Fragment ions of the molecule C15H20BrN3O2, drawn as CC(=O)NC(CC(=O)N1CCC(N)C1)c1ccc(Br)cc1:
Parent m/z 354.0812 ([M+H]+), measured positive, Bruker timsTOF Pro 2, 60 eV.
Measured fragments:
strong (>30%): 183.9761 [C7H7BrN+] 180.9652 [C8H6Br+] 102.0471 85.0404 [C3H5N2O+]
medium (5-30%): 208.9604 [C9H6BrO+] 156.9656 [C6H6Br+] 130.0414 87.0926 [C4H11N2+] 70.0660 [C4H8N+]
weak (<5%): 77.0394 [C6H5+]
